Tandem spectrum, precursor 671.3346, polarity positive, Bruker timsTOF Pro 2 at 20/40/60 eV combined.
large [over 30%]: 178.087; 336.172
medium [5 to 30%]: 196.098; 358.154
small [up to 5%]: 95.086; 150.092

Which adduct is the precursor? [2M+H]+. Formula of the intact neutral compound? C20H21N3O2. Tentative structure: N#Cc1cccc(C2(NC(=O)c3coc(C4CCCCC4)n3)CC2)c1. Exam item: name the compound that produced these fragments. N-[1-(3-cyanophenyl)cyclopropyl]-2-cyclohexyl-1,3-oxazole-4-carboxamide.
